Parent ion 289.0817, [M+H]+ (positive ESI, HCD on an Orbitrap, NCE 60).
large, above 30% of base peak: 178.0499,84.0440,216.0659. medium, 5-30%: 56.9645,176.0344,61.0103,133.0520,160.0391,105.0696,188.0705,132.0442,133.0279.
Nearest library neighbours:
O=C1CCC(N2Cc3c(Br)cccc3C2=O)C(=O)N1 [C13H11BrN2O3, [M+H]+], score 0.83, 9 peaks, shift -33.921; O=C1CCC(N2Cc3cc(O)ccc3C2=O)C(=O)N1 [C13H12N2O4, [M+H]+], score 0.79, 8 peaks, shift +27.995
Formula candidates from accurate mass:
C14H12N2O5 (-0.7 ppm), C10H8F4N6 (-0.8 ppm), C11H16ClF3O3 (+1.4 ppm), C20H10F2 (-2.2 ppm); 22 CHNOPSFCl formulas within 5 ppm
Candidate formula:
C14H12N2O5
Assign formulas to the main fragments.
216.0659 C12H10NO3+; 188.0705 C11H10NO2+; 178.0499 C9H8NO3+; 176.0344 C9H6NO3+; 160.0391 C9H6NO2+; 133.0520 C8H7NO+; 132.0442 C8H6NO+; 84.0440 C4H6NO+
Structure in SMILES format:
C1CC(N2Cc3ccc(C(=O)O)cc3C2=O)C(=O)NC1=O
